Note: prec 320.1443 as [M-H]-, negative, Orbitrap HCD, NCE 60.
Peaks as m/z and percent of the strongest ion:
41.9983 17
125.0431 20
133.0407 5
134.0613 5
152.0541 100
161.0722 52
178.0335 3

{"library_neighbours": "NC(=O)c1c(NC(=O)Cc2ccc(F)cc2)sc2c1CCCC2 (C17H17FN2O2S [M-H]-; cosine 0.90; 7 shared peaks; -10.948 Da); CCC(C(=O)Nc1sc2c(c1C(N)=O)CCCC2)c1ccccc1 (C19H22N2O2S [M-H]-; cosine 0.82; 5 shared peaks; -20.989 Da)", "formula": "C16H23N3O2S", "fragments": "178.0335 C9H8NOS-; 152.0541 C8H10NS-; 41.9983 CNO-", "smiles": "C1(NC(=O)Nc2sc3c(c2C(N)=O)CCCC3)CCCCC1", "name": "2-{[(cyclohexylamino)carbonyl]amino}-4,5,6,7-tetrahydro-1-benzothiophene-3-carboxamide"}
